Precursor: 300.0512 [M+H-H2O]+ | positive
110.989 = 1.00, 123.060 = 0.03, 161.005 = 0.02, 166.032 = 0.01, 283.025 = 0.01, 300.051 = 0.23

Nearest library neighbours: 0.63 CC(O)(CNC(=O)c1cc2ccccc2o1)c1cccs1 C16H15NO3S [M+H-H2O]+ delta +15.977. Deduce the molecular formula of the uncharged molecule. C16H15NO2S2. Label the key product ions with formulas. 110.989 C5H3OS+. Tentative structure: s1ccc(C(=O)NCC(C)(O)c2cc3ccccc3s2)c1. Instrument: Orbitrap ID-X. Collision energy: NCE 20%.
